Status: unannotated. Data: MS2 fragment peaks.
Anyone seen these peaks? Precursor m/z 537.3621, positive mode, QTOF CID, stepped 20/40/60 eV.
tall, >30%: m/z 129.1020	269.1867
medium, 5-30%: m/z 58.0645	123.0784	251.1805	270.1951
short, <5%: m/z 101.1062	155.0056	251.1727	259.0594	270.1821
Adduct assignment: [2M+H]+. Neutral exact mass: 268.1787. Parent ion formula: C28H49N4O6+. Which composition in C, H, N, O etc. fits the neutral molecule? C14H24N2O3. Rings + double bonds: 4. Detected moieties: amide; lactam; alcohol. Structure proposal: CN1CCCN(C(=O)C(O)C2CCCCC2)CC1=O.
